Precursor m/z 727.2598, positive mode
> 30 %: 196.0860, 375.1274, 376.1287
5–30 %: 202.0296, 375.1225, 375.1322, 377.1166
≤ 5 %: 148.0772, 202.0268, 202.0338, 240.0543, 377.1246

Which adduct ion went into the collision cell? [2M+Na]+. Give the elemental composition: C19H20N4OS. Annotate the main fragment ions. 202.0296 C9H9NNaOS+; 148.0772 C9H10NO+. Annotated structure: c1(-n2c(C)nnc2SCC(=O)N(C)c2ccccc2)cccc(C)c1. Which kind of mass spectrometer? Bruker timsTOF Pro 2. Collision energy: 60 eV. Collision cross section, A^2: 279.6.
